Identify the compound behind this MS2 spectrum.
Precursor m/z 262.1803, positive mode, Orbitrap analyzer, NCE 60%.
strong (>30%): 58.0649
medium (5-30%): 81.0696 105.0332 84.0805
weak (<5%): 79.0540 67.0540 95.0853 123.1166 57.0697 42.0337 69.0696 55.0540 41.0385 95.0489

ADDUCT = [M+H]+
FORMULA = C16H23NO2
SMILES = CC1(C)CC(OC(=O)c2ccccc2)CC(C)(C)N1
